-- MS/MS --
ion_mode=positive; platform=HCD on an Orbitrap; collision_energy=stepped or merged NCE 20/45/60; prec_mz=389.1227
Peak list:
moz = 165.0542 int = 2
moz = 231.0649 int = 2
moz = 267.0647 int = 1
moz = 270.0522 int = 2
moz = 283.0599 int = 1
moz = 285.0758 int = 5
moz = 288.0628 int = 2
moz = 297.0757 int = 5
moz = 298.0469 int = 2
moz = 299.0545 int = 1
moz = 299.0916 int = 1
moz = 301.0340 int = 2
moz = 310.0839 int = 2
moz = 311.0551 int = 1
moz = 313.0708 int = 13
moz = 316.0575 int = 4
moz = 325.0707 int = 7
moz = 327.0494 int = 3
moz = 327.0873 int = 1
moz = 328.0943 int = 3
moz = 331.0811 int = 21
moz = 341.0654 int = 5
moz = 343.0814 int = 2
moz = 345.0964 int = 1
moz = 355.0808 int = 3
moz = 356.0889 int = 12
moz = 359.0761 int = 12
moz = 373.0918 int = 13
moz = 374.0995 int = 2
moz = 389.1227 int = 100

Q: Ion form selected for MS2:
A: [M+H]+
Q: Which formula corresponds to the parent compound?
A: C20H20O8
Q: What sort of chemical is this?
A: Phenylpropanoids and polyketides > Flavonoids
Q: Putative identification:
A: Artemetin
Q: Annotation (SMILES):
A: COc1ccc(-c2oc3cc(OC)c(OC)c(O)c3c(=O)c2OC)cc1OC
